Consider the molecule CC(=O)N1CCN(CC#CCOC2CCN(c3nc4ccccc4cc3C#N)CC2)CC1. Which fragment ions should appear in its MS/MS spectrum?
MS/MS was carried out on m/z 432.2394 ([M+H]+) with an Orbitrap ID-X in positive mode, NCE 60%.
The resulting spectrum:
n         m/z       RA
1         67.0541   2
2         137.1074  4
3         155.0604  2
4         182.0713  100
5         208.0871  23
6         219.0919  4
7         236.1185  14
